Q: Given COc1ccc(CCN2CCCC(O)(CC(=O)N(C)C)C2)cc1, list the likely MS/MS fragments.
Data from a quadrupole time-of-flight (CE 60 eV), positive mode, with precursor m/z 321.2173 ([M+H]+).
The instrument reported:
s (>30%): [77.039 [C6H5+] 79.054 [C6H7+] 103.055 [C8H7+] 105.070 [C8H9+] 135.081 [C9H11O+]]
m (5-30%): [91.054 [C7H7+] 120.057 [C8H8O+]]
CCS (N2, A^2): 176.6
